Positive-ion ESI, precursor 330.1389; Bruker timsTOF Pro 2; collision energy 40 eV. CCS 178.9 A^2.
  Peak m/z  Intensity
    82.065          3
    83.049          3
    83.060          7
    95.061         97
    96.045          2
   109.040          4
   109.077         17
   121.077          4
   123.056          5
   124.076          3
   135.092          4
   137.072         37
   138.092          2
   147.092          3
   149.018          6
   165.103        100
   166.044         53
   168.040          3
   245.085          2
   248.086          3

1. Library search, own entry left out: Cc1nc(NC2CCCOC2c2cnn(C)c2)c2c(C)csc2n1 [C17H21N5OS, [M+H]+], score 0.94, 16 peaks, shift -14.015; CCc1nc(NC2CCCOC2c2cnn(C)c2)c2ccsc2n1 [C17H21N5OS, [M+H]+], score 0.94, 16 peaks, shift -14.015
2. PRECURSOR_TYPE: [M+H]+
3. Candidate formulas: C16H19N5OS (+1.8 ppm), C9H20FN5O7 (-9.3 ppm), C16H24FNOS2 (+10.0 ppm); 46 CHNOPSFCl formulas within 10 ppm
4. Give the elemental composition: C16H19N5OS
5. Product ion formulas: 166.044 C7H8N3S+, 165.103 C9H13N2O+, 137.072 C7H9N2O+, 109.077 C6H9N2+, 95.061 C5H7N2+
6. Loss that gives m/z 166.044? C9H12N2O
7. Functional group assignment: thiophene; pyrazole; pyrimidine
8. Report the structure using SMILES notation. Cc1cc2c(NC3CCCOC3c3cnn(C)c3)ncnc2s1
